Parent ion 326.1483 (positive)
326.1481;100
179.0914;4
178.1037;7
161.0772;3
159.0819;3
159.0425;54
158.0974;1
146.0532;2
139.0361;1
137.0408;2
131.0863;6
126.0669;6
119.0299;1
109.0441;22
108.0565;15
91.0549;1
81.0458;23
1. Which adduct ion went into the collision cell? [M+H]+
2. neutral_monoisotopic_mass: 325.1402
3. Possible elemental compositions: C18H22ClF2N (+0.4 ppm), C11H24N3O6P (+2.3 ppm), C16H18F3N3O (+2.5 ppm), C13H19N5O5 (+7.4 ppm), C13H27NO4S2 (+8.8 ppm); 37 CHNOPSFCl formulas within 10 ppm
4. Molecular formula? C16H18F3N3O
5. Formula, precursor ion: C16H19F3N3O+
6. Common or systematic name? 2-(1H-imidazol-2-yl)-N-{1-[2-(trifluoromethyl)phenyl]butan-2-yl}acetamide
7. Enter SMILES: CCC(Cc1ccccc1C(F)(F)F)NC(=O)Cc1ncc[nH]1
8. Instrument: Bruker timsTOF Pro 2
9. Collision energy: stepped 20/40/60 eV
10. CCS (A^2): 170.6
